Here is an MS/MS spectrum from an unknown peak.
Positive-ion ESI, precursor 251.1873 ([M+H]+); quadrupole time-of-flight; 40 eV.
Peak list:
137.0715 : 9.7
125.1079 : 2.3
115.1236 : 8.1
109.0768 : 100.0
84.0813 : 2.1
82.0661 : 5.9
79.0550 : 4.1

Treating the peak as [M+H]+ leaves a neutral of 251.1873 - 1.0073 = 250.1800 Da.
My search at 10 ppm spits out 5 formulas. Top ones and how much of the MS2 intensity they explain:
C10H23FN4O2 -1.9 ppm, 8%
C13H22N4O +2.6 ppm, 100%
C11H27N2O2P -4.0 ppm, 8%
Top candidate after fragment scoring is C13H22N4O at +2.6 ppm with RDBE 5.
Main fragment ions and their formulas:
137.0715 C7H9N2O+, loss of C6H14N2
115.1236 C6H15N2+, loss of C7H8N2O
109.0768 C6H9N2+, loss of C7H14N2O
82.0661 C5H8N+, loss of C8H15N3O
79.0550 C6H7+, loss of C7H16N4O
Output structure CCN1CCN(C(=O)Cn2nc(C)cc2C)CC1, formula C13H22N4O.
